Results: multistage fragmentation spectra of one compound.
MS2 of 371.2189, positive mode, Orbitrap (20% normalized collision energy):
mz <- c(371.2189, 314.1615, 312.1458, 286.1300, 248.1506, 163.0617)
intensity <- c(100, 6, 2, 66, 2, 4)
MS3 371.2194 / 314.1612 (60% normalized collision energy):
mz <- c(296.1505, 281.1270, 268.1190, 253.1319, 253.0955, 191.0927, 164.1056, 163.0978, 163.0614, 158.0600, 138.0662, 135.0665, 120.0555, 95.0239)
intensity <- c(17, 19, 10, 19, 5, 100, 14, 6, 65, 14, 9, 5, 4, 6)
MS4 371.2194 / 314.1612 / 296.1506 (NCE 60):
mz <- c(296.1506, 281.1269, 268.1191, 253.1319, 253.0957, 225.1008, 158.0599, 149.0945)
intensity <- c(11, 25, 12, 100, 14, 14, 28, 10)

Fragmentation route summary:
C19H27N6O2+, minus C3H7N gives C16H20N5O2+, minus H2O gives C16H18N5O+
- Which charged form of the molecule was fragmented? [M+H]+
- Predicted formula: C19H26N6O2
- Library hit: 4-amino-N-(4-methoxyphenyl)-2-[4-(propan-2-yl)piperazin-1-yl]pyrimidine-5-carboxamide
- Structure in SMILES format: C1CN(C(C)C)CCN1c1ncc(C(=O)Nc2ccc(OC)cc2)c(N)n1
